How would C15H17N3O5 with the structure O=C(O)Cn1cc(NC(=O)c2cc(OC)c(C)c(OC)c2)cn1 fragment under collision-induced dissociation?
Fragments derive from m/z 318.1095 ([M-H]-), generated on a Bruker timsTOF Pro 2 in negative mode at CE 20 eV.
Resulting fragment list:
194.0825   17.1 <C10H12NO3->
218.0823   2.2
247.1093   8.1
259.0968   16.3
274.1204   100.0 <C14H16N3O3->
318.1109   16.2 <C15H16N3O5->
